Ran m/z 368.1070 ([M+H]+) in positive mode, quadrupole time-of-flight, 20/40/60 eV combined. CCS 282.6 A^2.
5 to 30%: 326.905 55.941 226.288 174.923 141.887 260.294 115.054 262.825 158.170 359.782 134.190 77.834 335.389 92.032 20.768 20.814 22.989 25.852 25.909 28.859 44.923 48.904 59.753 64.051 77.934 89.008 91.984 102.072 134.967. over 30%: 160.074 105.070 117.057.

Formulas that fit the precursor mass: C16H18FN3O4S (-1.3 ppm), C19H17N3O3S (+1.8 ppm), C10H21Cl2F2N5O3 (+2.1 ppm), C16H15F6NO2 (-2.7 ppm), C16H15F2N3O5 (+4.8 ppm); 118 CHNOPSFCl formulas within 10 ppm. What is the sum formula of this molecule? C19H17N3O3S. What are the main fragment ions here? 160.074 C10H10NO+; 117.057 C8H7N+; 115.054 C9H7+; 105.070 C8H9+. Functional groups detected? amide; lactam; benzene ring; thiophene. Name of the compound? 5-methyl-N-[1-(2-oxo-2,3-dihydro-1H-indol-5-yl)ethyl]-2-(thiophen-2-yl)-1,3-oxazole-4-carboxamide. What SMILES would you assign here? Cc1oc(-c2cccs2)nc1C(=O)NC(C)c1ccc2c(c1)CC(=O)N2.
